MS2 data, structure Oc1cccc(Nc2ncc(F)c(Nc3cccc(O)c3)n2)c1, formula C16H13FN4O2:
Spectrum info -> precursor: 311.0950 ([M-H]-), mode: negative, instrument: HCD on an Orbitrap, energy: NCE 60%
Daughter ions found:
65.014 87
65.998 38
85.020 30
91.018 29 C6H3O-
92.014 119
108.045 35 C6H6NO-
110.016 21 C4HFN3-
133.040 999
172.051 26
199.062 48 C10H7N4O-
